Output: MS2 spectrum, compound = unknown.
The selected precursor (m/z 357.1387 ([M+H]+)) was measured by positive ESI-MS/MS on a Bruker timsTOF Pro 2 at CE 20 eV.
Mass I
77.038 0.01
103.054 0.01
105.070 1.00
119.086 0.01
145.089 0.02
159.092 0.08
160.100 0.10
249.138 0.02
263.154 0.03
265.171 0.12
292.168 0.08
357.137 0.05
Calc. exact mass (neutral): 356.1307
Ion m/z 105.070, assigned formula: C8H9+
Q: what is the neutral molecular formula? C18H20N4O2S
What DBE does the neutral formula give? 11
Which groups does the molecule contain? benzene ring
Elucidated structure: Cc1ccc(CS(=O)(=O)Cc2nnnn2-c2c(C)cccc2C)cc1
